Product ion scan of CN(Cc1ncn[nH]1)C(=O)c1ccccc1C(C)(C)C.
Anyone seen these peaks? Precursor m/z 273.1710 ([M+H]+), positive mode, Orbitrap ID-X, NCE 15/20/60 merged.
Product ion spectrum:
55.0540	24 C4H7+
91.0540	293
105.0696	41
128.0618	203 C10H8+
143.0854	175 C11H11+
161.0961	999 C11H13O+
273.1713	119 C15H21N4O+
